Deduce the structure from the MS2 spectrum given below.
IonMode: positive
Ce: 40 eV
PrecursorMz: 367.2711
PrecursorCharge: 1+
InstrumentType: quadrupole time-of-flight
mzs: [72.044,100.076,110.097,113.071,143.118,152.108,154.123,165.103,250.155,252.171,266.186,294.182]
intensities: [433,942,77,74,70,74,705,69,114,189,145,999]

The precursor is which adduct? [M+H]+
Anyone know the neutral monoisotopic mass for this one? 366.2631
Report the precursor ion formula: C19H35N4O3+
Formula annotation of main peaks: 294.182 C15H24N3O3+; 266.186 C14H24N3O2+; 252.171 C13H22N3O2+; 250.155 C13H20N3O2+; 154.123 C9H16NO+; 110.097 C7H12N+; 100.076 C5H10NO+; 72.044 C3H6NO+
Assignment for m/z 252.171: C13H22N3O2+
Loss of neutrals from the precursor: C4H11N (diethylamine) to 294.182
From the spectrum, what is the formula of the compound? C19H34N4O3
What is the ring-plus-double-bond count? 5
Groups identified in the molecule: lactam, tertiary amine, urea, piperazine
Enter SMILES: CCN(CC)C(=O)N1CCN(C2CCCN(C3CCOCC3)C2=O)CC1
